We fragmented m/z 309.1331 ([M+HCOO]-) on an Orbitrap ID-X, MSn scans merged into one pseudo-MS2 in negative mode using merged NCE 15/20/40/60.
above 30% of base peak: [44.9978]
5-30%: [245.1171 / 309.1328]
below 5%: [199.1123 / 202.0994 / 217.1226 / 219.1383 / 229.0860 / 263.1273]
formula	C15H20O4
smiles	CC1=C2C3OC(=O)C(C)C3(O)CCC2(C)CCC1=O
name	3a-hydroxy-3,5a,9-trimethyl-3,4,5,6,7,9b-hexahydrobenzo[g][1]benzofuran-2,8-dione
